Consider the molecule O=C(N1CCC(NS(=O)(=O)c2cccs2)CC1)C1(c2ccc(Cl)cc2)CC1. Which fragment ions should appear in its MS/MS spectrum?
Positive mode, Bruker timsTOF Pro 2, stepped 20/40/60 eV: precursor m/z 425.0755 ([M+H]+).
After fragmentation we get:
151.031|100 [C9H8Cl+]
116.062|63 [C9H8+]
115.054|50 [C9H7+]
425.076|28 [C19H22ClN2O3S2+]
179.026|21 [C10H8ClO+]
262.100|3 [C15H17ClNO+]
Ion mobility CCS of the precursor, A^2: 196.5
